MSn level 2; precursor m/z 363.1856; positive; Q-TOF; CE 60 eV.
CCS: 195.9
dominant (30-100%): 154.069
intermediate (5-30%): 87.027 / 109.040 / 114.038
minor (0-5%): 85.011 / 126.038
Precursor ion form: [M+H]+
Molecular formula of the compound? C18H26N4O2S
Annotated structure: Cc1nc(C(C)(C)NC(=O)c2cnn(C3CCOCC3)c2C)sc1C
